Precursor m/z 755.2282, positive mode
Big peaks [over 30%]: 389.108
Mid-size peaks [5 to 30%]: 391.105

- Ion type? [2M+Na]+
- Neutral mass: 366.1184
- What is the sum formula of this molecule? C16H22N4O2S2
- Which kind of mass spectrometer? Bruker timsTOF Pro 2
- Collision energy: 40 eV
- CCS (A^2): 268.4
